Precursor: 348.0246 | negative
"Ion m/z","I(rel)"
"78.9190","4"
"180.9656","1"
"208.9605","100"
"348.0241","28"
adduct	[M-H]-
formula	C16H16BrNO3
fragments	208.9605 C9H6BrO-; 78.9190 Br-
name	rac-5-bromo-N-[(2R,3S)-2-ethenyloxolan-3-yl]-3-methyl-1-benzofuran-2-carboxamide
smiles	C=CC1OCCC1NC(=O)c1oc2ccc(Br)cc2c1C
instrument	Bruker timsTOF Pro 2
collision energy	20 eV
ccs	177.5
